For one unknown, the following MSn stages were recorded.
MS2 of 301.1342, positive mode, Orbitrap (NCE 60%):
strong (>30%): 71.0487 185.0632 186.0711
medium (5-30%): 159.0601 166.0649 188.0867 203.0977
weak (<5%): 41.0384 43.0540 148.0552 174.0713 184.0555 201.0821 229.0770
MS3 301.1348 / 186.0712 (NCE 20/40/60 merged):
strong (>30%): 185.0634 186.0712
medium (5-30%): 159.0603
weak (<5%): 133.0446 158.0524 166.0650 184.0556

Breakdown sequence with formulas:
C17H18FN2O2+, minus C5H9NO2 gives C12H9FN+
1. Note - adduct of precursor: [M+H]+
2. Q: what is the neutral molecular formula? C17H17FN2O2
3. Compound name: N-{[2-(4-FLUOROPHENYL)PYRIDIN-3-YL]METHYL}OXOLANE-2-CARBOXAMIDE
4. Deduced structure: O=C(NCc1cccnc1-c1ccc(F)cc1)C1CCCO1
